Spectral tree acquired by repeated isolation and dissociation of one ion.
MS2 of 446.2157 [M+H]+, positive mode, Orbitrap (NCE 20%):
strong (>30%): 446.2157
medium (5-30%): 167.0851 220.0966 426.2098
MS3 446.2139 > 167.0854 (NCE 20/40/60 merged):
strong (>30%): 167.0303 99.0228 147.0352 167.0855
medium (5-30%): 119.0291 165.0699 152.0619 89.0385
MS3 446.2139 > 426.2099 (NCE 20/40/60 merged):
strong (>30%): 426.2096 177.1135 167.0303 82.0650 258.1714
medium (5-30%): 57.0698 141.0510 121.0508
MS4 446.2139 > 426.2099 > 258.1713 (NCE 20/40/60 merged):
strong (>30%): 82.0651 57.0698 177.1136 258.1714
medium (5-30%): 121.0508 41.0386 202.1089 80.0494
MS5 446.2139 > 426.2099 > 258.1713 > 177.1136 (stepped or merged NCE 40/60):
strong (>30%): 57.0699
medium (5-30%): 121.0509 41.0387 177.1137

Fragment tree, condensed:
C23H27F3N5O+ -(FH)-> C23H26F2N5O+ -(C9H6F2O)-> C14H20N5+ -(C5H7N)-> C9H13N4+
- Anyone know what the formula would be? C23H26F3N5O
- SMILES: c1ccc(C(F)(F)F)cc1CC(=O)N1CCC(c2nnc3ccc(C(C)(C)C)nn23)CC1
